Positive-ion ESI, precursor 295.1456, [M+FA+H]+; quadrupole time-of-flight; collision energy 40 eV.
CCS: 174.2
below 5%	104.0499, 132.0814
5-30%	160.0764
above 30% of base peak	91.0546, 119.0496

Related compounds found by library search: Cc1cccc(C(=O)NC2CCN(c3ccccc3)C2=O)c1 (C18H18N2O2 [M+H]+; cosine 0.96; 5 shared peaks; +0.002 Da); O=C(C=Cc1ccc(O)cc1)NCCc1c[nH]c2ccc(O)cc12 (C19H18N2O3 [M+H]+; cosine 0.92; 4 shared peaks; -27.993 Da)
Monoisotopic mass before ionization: 248.1325
Suggest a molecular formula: C14H17FN2O
Composition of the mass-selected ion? C15H20FN2O3+
Identify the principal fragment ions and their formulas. 119.0496 C8H7O+, 104.0499 C7H6N+, 91.0546 C7H7+
Single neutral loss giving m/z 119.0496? C7H13FN2O2
Translate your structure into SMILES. C1CN(C(=O)C2CC2c2cccc(F)c2)CC1N
